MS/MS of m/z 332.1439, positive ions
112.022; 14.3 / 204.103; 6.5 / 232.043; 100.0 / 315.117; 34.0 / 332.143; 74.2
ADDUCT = [M+H]+
FORMULA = C17H21N3O2S
SMILES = Cc1nc(COc2cccc(C(=O)N3CCCC(N)C3)c2)cs1
INSTRUMENT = Bruker timsTOF Pro 2
COLLISION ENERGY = 20 eV
CCS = 177.7
